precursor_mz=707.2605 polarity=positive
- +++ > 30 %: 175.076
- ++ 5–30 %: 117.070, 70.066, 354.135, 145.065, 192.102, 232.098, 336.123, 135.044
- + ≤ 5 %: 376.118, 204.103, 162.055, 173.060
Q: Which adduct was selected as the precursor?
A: [2M+H]+
Q: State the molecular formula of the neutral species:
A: C20H19NO5
Q: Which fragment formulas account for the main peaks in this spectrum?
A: 175.076 C11H11O2+, 117.070 C9H9+, 70.066 C4H8N+
Q: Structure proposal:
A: O=C(O)c1cccc(CC(=O)N2CCCC2c2ccc3c(c2)OCO3)c1
Q: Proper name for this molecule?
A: 3-{2-[2-(1,3-dioxaindan-5-yl)pyrrolidin-1-yl]-2-oxoethyl}benzoic acid
Q: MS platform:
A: Bruker timsTOF Pro 2
Q: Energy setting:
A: 60 eV
Q: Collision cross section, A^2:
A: 248.3
